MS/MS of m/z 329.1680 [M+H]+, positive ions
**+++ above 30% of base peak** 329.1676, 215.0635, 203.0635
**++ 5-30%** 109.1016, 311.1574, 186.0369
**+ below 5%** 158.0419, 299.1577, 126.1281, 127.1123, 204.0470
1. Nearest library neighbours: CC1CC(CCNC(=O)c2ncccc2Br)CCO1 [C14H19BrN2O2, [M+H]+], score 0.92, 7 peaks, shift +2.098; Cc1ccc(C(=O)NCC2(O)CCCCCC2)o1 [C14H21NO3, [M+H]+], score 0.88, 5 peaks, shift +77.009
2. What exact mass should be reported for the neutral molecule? 328.1598
3. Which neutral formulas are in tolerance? C13H23F3N2O4 (-0.8 ppm), C16H22F2N2O3 (+2.7 ppm), C10H24N4O8 (+4.0 ppm), C10H23F2N6O2P (+5.8 ppm); 43 CHNOPSFCl formulas within 10 ppm
4. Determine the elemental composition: C16H22F2N2O3
5. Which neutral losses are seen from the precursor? H2O (water) to 311.1574
6. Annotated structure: CC1CC(CCNC(=O)c2cccc(OCC(F)F)n2)CCO1
7. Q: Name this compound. 6-(2,2-difluoroethoxy)-N-[2-(2-methyloxan-4-yl)ethyl]pyridine-2-carboxamide
8. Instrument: Bruker timsTOF Pro 2
9. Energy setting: 20 eV
10. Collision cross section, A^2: 176.6
